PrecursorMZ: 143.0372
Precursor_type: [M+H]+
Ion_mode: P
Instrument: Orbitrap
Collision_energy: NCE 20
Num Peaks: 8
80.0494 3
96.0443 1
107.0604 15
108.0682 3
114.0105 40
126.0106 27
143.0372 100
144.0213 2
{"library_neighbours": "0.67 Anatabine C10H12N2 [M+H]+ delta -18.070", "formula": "C6H7ClN2", "fragments": "126.0106 C6H5ClN+; 114.0105 C5H5ClN+; 108.0682 C6H8N2+; 107.0604 C6H7N2+", "groups": "primary amine; pyridine; aryl chloride", "smiles": "NCc1ccnc(Cl)c1"}
